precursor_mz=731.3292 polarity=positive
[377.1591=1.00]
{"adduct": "[2M+Na]+", "neutral_mass": "354.1692", "formula": "C19H22N4O3", "precursor_ion": "C38H44N8NaO6+", "instrument": "Bruker timsTOF Pro 2", "collision_energy": "60 eV", "ccs": "261.8"}
